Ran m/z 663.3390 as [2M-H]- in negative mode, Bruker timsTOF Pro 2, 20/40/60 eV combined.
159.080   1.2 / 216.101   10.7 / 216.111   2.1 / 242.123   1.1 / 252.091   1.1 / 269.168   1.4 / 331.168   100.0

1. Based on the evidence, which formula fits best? C18H24N2O4
2. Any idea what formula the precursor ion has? C36H47N4O8-
3. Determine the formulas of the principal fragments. 331.168 C18H23N2O4-, 216.101 C13H14NO2-
4. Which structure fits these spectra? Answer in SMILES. Cc1ccccc1C1CC1C(=O)N1CC(O)C(N(C)CC(=O)O)C1
